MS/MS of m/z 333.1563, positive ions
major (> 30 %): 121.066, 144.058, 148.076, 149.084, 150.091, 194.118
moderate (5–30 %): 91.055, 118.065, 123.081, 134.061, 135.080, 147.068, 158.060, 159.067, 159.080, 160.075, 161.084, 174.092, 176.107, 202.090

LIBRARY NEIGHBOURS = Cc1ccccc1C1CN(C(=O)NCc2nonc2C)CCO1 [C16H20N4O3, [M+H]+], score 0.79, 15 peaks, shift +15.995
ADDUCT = [M+H]+
NEUTRAL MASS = 332.1485
FORMULA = C16H20N4O4
PRECURSOR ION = C16H21N4O4+
FRAGMENTS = 194.118 C11H16NO2+; 149.084 C7H9N4+; 121.066 C8H9O+
SMILES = COc1cccc(C2CN(C(=O)NCc3nonc3C)CCO2)c1
NAME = 2-(3-methoxyphenyl)-N-[(4-methyl-1,2,5-oxadiazol-3-yl)methyl]morpholine-4-carboxamide
INSTRUMENT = Bruker timsTOF Pro 2
COLLISION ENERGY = 40 eV
CCS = 173.3
